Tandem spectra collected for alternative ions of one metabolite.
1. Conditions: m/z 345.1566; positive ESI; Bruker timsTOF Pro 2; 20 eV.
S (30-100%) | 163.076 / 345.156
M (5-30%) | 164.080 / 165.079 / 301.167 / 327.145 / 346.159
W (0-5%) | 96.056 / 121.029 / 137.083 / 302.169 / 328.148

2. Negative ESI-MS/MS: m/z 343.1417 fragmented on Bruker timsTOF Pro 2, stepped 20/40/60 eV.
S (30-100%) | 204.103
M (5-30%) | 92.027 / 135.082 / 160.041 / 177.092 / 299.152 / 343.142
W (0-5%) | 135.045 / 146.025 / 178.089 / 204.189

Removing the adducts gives 344.1493 from 345.1566 as [M+H]+; 344.1490 from 343.1417 as [M-H]-.
FORMULA: C17H20N4O4
FRAGMENTS: from the [M+H]+ precursor, 327.145 C17H19N4O3+, 301.167 C16H21N4O2+, 165.079 C7H9N4O+, 163.076 C10H11O2+
SMILES: OC(=O)C1Cn2c(C)nnc2CN1C(=O)c1cccc(OCCC)c1
